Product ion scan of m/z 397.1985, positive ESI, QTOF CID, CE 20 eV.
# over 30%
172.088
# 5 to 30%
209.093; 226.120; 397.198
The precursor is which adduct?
[M+H]+
Possible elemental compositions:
C20H24N6O3 (+0.6 ppm), C25H26F2O2 (+2.9 ppm), C14H25N10O2P (+3.2 ppm), C14H29ClN6O5 (+6.1 ppm), C21H22F2N6 (+9.6 ppm); 87 CHNOPSFCl formulas within 10 ppm
Write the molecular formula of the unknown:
C20H24N6O3
What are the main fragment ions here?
226.120 C10H16N3O3+, 209.093 C10H13N2O3+, 172.088 C10H10N3+
In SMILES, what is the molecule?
CC(NC(=O)CCN1C(=O)NC2(CCCC2)C1=O)c1ccc(-n2cncn2)cc1
